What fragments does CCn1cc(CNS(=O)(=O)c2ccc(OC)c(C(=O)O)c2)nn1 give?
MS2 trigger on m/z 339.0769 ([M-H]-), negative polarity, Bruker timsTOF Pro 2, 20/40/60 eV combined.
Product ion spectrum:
• 92.0501  63
• 104.0502  49
• 107.0372  136 = C4H3N4-
• 107.0498  143 = C7H7O-
• 146.0610  49
• 156.0122  164 = C6H6NO2S-
• 161.0845  40
• 171.0084  458
• 182.0279  46 = C8H8NO2S-
• 186.0225  744 = C7H8NO3S-
• 235.0543  74
• 237.0335  146
• 267.0557  91 = C10H11N4O3S-
• 267.0798  92
• 295.0868  999 = C12H15N4O3S-
• 339.0767  31 = C13H15N4O5S-
